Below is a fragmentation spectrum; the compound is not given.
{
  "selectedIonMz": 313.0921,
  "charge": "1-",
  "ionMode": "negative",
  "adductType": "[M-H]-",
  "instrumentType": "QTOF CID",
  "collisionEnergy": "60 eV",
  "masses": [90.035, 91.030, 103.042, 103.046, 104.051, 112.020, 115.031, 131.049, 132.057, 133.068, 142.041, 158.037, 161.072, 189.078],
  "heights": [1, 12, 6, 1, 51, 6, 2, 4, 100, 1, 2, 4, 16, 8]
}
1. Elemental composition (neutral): C13H13F3N4O2
2. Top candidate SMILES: O=C(CCC(F)(F)F)NCC(=O)Nc1ccc2c[nH]nc2c1
